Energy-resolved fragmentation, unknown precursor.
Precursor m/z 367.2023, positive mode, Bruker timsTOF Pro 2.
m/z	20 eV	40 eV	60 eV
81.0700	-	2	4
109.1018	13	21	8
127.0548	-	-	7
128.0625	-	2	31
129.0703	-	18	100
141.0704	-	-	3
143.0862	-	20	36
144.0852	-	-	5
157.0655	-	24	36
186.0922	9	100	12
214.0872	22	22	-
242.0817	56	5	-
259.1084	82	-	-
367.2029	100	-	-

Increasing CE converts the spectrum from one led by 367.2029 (C22H27N2O3+) to one led by 129.0703 (C10H9+).
- Which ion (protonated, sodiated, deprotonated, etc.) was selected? [M+H]+
- MS2 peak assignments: 259.1084 C14H15N2O3+; 242.0817 C14H12NO3+; 214.0872 C13H12NO2+; 186.0922 C12H12NO+; 157.0655 C11H9O+; 143.0862 C11H11+; 129.0703 C10H9+; 128.0625 C10H8+
- what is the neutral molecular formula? C22H26N2O3
- In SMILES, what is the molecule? O=C(CN1C(=O)CC2(CCc3ccccc32)C1=O)NCCC1=CCCCC1
